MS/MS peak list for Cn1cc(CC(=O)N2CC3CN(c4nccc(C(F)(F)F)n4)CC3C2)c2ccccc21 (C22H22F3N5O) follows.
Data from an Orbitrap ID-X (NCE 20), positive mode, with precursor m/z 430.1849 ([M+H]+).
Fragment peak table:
m/e | Relative intensity [%]
---: | ---:
144.081 | 56
172.076 | 14
259.117 | 49
430.184 | 100
